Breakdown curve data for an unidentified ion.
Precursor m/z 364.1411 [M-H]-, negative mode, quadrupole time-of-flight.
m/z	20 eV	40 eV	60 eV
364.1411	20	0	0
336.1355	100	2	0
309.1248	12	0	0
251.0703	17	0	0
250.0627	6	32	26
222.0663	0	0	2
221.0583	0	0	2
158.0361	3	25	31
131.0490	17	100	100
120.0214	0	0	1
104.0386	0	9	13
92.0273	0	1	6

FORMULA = C19H19N5O3
SMILES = O=C(Nc1ccc(-n2cnnn2)cc1)c1ccc(OCC2CCCO2)cc1
